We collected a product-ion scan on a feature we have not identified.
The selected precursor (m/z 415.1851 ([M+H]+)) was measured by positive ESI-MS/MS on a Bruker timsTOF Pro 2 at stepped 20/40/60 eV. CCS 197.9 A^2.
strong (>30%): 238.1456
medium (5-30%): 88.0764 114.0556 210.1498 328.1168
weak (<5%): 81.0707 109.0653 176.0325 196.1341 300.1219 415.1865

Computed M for [M+H]+: 415.1851 - 1.0073 = 414.1778
137 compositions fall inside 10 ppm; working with C20H25F3N2O4 (+2.9 ppm; RDBE 8).
Can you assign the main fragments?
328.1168 C16H17F3NO3+, loss of morpholine (C4H9NO)
300.1219 C17H18NO4+, loss of C3H8F3N
114.0556 C5H8NO2+, loss of C15H18F3NO2
109.0653 C7H9O+, loss of C13H17F3N2O3
88.0764 C4H10NO+, loss of C16H16F3NO3
This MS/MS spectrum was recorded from O=C(CC1(CC(=O)N2CCOCC2)CCCC1)Nc1ccc(OC(F)(F)F)cc1, which has the formula C20H25F3N2O4.
